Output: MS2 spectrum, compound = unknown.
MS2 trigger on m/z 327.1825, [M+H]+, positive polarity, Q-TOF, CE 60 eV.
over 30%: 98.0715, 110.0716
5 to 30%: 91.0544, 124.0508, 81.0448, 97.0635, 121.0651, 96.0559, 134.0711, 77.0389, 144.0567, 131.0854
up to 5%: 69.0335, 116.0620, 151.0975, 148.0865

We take [M+H]+, so the intact neutral weighs 327.1825 - 1.0073 = 326.1752 Da.
32 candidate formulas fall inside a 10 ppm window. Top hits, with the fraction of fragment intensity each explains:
C15H23FN4O3 -0.6 ppm, 100%
C18H22N4O2 +2.9 ppm, 100%
C13H23ClN8 +5.5 ppm, 96%
C15H26N4O2S -7.4 ppm, 100%
C11H19FN10O +7.6 ppm, 100%
Coverage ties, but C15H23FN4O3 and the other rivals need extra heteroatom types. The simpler C18H22N4O2 is right (+2.9 ppm; RDBE 10).
Key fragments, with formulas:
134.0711 C7H8N3+, loss of C11H15NO2
124.0508 C5H6N3O+, loss of C13H17NO
121.0651 C8H9O+, loss of C10H14N4O
110.0716 C5H8N3+, loss of C13H15NO2
98.0715 C4H8N3+, loss of C14H15NO2
96.0559 C4H6N3+, loss of C14H17NO2
91.0544 C7H7+, loss of C11H16N4O2
81.0448 C4H5N2+, loss of C14H18N2O2
77.0389 C6H5+, loss of C12H18N4O2; phenyl
Fragment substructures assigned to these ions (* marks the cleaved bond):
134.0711 *c1cc(C)nn1CCC#N
124.0508 *C(=O)Nc1cc(C)nn1*
121.0651 *COc1ccccc1C
110.0716 *Cn1nc(C)cc1N*
Thus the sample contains N-[1-(2-cyanoethyl)-3-methyl-1H-pyrazol-5-yl]-4-(2-methylphenoxy)butanamide (C18H22N4O2), drawn as Cc1cc(NC(=O)CCCOc2ccccc2C)n(CCC#N)n1.
Caveat: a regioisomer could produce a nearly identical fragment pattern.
